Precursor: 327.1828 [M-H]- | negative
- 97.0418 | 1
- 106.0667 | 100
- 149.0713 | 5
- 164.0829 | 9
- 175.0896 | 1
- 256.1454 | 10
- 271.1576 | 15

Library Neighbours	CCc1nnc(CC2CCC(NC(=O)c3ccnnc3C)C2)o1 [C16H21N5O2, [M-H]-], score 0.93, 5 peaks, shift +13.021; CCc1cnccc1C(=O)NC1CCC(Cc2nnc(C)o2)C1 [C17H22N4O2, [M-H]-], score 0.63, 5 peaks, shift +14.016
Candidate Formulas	C10H26ClFN8O (-0.4 ppm), C18H24N4O2 (+0.5 ppm), C15H28ClF3N2 (+2.3 ppm), C10H28N6O4S (+2.4 ppm), C18H29FO2S (+8.7 ppm); 30 CHNOPSFCl formulas within 10 ppm
Formula	C18H24N4O2
Smiles	CCc1nnc(CC2CCC(NC(=O)c3c(C)cncc3C)C2)o1
Instrument	Bruker timsTOF Pro 2
Collision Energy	40 eV
Ccs	184.0
